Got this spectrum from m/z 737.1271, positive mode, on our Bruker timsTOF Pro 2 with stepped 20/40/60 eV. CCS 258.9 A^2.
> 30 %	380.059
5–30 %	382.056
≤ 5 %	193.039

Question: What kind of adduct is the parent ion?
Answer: [2M+Na]+
Question: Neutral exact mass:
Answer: 357.0692
Question: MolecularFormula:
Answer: C15H14ClF2N3O3
Question: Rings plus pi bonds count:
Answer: 9
Question: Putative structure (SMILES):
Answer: O=C(NCc1cc(Cl)ccc1OC(F)F)c1cn2c(n1)COCC2
Question: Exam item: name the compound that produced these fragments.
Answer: N-{[5-chloro-2-(difluoromethoxy)phenyl]methyl}-5H,6H,8H-imidazo[2,1-c][1,4]oxazine-2-carboxamide
